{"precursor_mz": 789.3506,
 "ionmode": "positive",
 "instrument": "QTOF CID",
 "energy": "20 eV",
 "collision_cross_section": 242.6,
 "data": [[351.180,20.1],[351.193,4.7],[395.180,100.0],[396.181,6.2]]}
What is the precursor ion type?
[2M+H]+
Molecular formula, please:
C18H21F3N6O
